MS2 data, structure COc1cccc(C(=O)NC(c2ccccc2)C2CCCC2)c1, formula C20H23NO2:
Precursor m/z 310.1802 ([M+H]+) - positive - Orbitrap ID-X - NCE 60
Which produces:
81.0694 86
91.0538 999
94.0405 21
109.0644 63
117.0694 47
146.0711 21
165.1135 120
